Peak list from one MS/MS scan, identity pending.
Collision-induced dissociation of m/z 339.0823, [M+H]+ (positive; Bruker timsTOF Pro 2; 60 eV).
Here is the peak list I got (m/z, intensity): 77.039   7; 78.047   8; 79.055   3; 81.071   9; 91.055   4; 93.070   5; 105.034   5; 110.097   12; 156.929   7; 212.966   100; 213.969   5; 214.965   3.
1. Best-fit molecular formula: C14H19BrN4O
2. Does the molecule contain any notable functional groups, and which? amide, secondary amine, pyrrolidine, pyrazole, aryl bromide
3. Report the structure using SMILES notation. O=C(NC12CCCC1CNC2)c1nn2c(c1Br)CCC2
